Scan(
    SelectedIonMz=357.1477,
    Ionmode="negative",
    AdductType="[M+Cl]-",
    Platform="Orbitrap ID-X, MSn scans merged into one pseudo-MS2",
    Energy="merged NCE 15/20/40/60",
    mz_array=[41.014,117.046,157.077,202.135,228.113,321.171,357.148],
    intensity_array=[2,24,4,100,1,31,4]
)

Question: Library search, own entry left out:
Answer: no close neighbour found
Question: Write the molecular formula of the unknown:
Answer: C19H22N4O
Question: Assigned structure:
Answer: CCC(C)C(NC(=O)Nc1ccccc1)c1nc2ccccc2[nH]1
